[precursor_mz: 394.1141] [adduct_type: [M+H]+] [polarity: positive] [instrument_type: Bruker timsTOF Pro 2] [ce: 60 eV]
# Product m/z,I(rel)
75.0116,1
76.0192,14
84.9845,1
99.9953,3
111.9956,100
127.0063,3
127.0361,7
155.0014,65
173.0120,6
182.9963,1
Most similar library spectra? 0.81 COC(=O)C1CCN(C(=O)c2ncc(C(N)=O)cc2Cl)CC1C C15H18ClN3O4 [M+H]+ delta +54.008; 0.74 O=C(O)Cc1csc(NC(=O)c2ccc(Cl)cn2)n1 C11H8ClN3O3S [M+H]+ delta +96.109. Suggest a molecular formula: C19H18ClF2N3O2. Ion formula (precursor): C19H19ClF2N3O2+. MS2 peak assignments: 127.0361 C7H5F2+; 127.0063 C5H4ClN2+. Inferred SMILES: NC(=O)c1cnc(C(=O)N2CCC(Cc3ccc(F)c(F)c3)CC2)c(Cl)c1.
